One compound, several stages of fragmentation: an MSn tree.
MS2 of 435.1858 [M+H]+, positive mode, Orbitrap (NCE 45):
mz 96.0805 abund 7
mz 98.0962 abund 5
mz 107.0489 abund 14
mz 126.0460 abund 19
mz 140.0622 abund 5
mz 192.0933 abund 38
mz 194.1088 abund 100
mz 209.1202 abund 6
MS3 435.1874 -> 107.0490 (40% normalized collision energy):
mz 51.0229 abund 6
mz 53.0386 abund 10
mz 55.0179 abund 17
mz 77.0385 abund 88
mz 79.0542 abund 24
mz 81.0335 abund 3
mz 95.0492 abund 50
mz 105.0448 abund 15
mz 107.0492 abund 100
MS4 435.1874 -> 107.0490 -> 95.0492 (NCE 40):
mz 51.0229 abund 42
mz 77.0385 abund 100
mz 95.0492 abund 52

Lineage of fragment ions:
C21H28FN4O3S+ -(C14H21FN4O2S)-> C7H7O+ -(C)-> C6H7O+
Question: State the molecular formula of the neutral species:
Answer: C21H27FN4O3S
Question: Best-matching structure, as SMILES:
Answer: CC(C)S(=O)(=O)c1ccc(CC(=O)NCC2CCN(c3ncc(F)cn3)CC2)cc1
